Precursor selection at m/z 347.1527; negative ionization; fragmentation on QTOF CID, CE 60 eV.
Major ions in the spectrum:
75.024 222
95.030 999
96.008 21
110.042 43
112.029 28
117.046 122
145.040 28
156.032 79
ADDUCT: [M-H]-
CANDIDATE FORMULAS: C17H21FN4O3 (+0.6 ppm), C17H29FO2S2 (+1.9 ppm), C14H27F3O4S (+5.1 ppm); 58 CHNOPSFCl formulas within 10 ppm
FORMULA: C17H21FN4O3
SMILES: CCN(CC(=O)NC(C)C)C(=O)c1nn(-c2ccccc2F)cc1O
